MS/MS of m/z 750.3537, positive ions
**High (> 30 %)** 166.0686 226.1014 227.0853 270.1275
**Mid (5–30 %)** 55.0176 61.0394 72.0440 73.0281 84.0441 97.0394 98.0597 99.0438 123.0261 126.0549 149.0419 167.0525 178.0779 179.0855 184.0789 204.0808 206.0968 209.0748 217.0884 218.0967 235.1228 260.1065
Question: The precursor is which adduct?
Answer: [M+H]+
Question: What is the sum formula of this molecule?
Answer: C39H51N5O8S
Question: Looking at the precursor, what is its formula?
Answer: C39H52N5O8S+
Question: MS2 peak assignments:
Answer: 226.1014 C10H16N3OS+, 206.0968 C15H12N+, 166.0686 C9H12NS+, 123.0261 C7H7S+, 73.0281 C3H5O2+
Question: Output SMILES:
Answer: c12ccccc1C#Cc1ccccc1N(C(=O)CCNC(=O)CCOCCOCCOCCOCCNC(=O)CCCCC1SCC3NC(=O)NC31)C2
Question: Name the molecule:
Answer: DBCO-PEG4-Biotin
Question: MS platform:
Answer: Orbitrap ID-X
Question: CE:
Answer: NCE 60
